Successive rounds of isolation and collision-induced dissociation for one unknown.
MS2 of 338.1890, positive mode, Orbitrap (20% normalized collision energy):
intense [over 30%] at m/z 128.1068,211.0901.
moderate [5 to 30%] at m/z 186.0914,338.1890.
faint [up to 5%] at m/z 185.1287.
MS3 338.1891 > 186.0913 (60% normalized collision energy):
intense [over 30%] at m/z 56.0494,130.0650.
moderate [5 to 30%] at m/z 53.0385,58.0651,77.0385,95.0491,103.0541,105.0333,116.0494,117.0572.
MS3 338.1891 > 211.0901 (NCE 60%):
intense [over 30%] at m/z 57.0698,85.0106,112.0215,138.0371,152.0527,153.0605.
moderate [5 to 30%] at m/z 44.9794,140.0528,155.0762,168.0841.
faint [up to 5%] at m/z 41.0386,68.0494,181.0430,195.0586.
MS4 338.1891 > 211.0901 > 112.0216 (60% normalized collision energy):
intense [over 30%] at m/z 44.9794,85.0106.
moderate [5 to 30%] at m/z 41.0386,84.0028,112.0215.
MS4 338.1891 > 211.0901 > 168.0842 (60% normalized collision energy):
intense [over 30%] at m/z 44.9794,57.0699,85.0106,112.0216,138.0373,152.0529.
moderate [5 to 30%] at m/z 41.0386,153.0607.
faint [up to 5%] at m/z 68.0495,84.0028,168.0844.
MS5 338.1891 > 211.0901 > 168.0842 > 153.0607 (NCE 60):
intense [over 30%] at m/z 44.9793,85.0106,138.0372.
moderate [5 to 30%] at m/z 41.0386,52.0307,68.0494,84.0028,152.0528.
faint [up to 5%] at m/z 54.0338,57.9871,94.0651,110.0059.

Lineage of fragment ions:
C17H28N3O2S+ -(C7H13NO)-> C10H15N2OS+ -(C5H9NO)-> C5H6NS+
C17H28N3O2S+ -(C7H13NO)-> C10H15N2OS+ -(CHNO)-> C9H14NS+ -(CH3)-> C8H11NS+
{"adduct": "[M+H]+", "formula": "C17H27N3O2S", "smiles": "CC(C)(C)c1nc(CCNC(=O)N2CCC3(CCO3)CC2)cs1"}
